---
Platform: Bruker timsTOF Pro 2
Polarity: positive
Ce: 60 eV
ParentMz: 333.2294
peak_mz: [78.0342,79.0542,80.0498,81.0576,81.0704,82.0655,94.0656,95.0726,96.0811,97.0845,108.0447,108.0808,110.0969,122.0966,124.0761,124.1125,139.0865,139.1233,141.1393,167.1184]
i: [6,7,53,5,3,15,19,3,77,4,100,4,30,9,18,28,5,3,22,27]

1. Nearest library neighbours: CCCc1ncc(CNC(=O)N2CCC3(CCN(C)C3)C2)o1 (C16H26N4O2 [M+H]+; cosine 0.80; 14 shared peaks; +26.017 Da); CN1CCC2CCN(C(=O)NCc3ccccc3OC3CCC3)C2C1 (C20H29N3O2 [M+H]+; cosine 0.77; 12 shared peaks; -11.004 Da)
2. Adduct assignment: [M+H]+
3. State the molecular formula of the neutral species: C18H28N4O2
4. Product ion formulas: 124.1125 C8H14N+, 110.0969 C7H12N+, 108.0447 C6H6NO+, 96.0811 C6H10N+, 80.0498 C5H6N+
5. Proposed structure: CC(C)Oc1ncccc1CNC(=O)N1CCC2CCN(C)CC21
